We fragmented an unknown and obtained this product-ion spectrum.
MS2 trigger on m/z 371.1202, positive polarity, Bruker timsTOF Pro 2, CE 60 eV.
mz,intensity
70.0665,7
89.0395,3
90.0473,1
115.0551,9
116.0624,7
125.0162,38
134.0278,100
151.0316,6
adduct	[M+H]+
neutral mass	370.1118
precursor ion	C17H24ClN2O3S+
fragments	151.0316 C9H8Cl+, 134.0278 C4H8NO2S+, 116.0624 C9H8+, 115.0551 C9H7+, 89.0395 C7H5+, 70.0665 C4H8N+
formula	C17H23ClN2O3S
rdbe	7
groups	amide, sulfonamide, benzene ring, aryl chloride
smiles	O=C(CN1CCCS1(=O)=O)N1CCCCCC1c1ccc(Cl)cc1
